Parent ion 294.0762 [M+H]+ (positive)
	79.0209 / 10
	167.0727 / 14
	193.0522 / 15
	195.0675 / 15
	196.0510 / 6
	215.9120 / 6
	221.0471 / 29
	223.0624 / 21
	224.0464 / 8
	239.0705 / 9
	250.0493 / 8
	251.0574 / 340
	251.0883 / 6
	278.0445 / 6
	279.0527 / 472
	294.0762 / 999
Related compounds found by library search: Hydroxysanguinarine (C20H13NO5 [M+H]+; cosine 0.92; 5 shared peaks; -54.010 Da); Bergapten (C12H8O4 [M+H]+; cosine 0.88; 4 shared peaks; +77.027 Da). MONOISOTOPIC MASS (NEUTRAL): 293.0688. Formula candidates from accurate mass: C17H11NO4 (+0.4 ppm), C10H8F5N5 (-3.6 ppm), C18H7N5 (-4.2 ppm); 22 CHNOPSFCl formulas within 5 ppm. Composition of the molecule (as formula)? C17H11NO4. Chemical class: Alkaloids and derivatives > Aristolactams. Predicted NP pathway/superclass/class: Alkaloids / Tyrosine alkaloids / Aporphine alkaloids. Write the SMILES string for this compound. COc1cccc2c1cc1c3c(cc4c(c32)OCO4)C(=O)N1. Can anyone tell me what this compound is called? Aristololactam. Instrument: Orbitrap ID-X. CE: stepped or merged NCE 20/60.
